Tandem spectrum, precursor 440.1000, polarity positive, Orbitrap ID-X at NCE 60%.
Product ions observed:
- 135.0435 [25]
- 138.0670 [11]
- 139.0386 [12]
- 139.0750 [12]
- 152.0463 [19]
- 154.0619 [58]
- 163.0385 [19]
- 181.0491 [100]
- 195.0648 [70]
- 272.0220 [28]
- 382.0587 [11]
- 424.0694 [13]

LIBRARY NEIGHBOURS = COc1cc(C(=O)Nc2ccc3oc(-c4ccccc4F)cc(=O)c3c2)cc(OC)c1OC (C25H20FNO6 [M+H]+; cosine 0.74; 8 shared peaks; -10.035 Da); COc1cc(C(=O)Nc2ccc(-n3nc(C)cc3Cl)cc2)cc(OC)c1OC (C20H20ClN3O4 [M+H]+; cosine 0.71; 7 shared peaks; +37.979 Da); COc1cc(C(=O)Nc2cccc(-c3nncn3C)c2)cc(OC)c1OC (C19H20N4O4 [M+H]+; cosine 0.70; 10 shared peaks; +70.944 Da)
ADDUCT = [M+H]+
NEUTRAL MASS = 439.0935
CANDIDATE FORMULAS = C26H12F3N3O (-1.2 ppm), C22H18ClN3O5 (-1.8 ppm), C18H14ClN9O3 (+4.4 ppm); 134 CHNOPSFCl formulas within 5 ppm
FORMULA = C22H18ClN3O5
SMILES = COc1cc(C(=O)Nc2ccc(Cl)c(-c3nc4ncccc4o3)c2)cc(OC)c1OC
